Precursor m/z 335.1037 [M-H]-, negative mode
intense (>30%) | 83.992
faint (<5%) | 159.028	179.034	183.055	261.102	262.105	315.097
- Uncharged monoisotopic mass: 336.1108
- Formula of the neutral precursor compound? C17H18F2N2OS
- Main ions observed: 315.097 C17H16FN2OS-; 83.992 C3H2NS-
- Structure, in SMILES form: O=C(NC(c1ccccc1)c1nccs1)C1CCC(F)(F)CC1
- Assigned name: 4,4-difluoro-N-[phenyl(1,3-thiazol-2-yl)methyl]cyclohexane-1-carboxamide
- Instrument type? Bruker timsTOF Pro 2
- Energy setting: 40 eV
- Collision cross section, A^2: 176.6
